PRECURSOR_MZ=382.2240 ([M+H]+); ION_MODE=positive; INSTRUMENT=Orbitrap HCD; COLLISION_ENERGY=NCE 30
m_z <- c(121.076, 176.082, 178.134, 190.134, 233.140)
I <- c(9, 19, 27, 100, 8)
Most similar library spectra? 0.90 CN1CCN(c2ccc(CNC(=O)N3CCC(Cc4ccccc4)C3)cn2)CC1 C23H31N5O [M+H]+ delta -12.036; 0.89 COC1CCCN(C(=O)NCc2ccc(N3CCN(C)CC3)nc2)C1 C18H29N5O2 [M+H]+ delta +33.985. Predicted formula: C21H27N5O2. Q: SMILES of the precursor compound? CN1CCN(c2ccc(CNC(=O)NC3c4ccccc4CC3O)cn2)CC1.
